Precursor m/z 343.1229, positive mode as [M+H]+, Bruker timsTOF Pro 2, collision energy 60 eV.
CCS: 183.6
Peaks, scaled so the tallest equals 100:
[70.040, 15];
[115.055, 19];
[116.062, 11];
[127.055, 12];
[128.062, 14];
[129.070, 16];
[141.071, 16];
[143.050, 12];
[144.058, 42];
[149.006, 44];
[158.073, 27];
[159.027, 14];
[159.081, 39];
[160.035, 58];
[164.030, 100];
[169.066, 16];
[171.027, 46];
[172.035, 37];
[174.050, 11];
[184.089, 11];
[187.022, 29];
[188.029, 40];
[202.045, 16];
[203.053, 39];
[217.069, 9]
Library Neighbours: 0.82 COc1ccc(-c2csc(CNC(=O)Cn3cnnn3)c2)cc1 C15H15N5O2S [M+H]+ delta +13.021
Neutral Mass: 342.1150
Candidate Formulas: C17H18N4O2S (+1.7 ppm), C11H20ClF5N2O2 (+6.7 ppm), C15H17F3N4S (+8.8 ppm); 78 CHNOPSFCl formulas within 10 ppm
Formula: C17H18N4O2S
Precursor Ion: C17H19N4O2S+
Rdbe: 11
Smiles: COc1ccc(-c2csc(CNC(=O)C(C)n3cncn3)c2)cc1
